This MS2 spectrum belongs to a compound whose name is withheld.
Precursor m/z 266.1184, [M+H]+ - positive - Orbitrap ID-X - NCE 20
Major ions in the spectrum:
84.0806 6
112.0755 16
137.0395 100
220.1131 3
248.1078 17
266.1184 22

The [M+H]+ assignment implies a neutral mass of 266.1184 - 1.0073 = 265.1111 Da.
Even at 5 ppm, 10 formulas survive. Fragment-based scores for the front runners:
C14H16FNO3 -1.1 ppm, 100%
C9H17ClFN5O +2.1 ppm, 15%
C8H17FN5O2P +2.8 ppm, 15%
C17H15NO2 +3.2 ppm, 15%
C7H13F2N7O2 +4.7 ppm, 86%
m/z 220.1131 is explained by C14H16FNO3 as C13H15FNO+; no subformula of C7H13F2N7O2 matches it.
Best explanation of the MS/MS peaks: C14H16FNO3 (-1.1 ppm, RDBE 7).
Main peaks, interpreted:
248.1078 C14H15FNO2+, loss of water (H2O)
137.0395 C8H6FO+, loss of C6H11NO2
112.0755 C6H10NO+, loss of C8H7FO2
84.0806 C5H10N+, loss of C9H7FO3; tetrahydropyridinium (piperidine type)
Substructures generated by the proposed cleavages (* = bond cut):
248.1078 *C(=O)C1CCCN(C(=O)c2ccc(F)c(C)c2)C1
137.0395 *C(=O)c1ccc(F)c(C)c1
84.0806 *C1CCCN(*)C1
The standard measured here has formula C14H16FNO3 and structure Cc1cc(C(=O)N2CCCC(C(=O)O)C2)ccc1F.
